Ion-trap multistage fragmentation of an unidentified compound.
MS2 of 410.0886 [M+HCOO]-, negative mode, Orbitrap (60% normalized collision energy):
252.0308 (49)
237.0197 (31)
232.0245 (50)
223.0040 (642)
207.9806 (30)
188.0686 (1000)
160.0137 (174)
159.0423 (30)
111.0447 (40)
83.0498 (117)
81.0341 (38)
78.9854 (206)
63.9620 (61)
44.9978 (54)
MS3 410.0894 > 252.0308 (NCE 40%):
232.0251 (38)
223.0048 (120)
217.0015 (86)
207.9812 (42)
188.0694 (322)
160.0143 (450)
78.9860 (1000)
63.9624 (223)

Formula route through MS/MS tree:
C16H19F3NO6S- -(C7H10O4)-> C9H9F3NO2S-
formula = C15H18F3NO4S
smiles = C1CCC(O)(C(=O)NCc2cc(C(F)(F)F)cc(S(C)(=O)=O)c2)C1
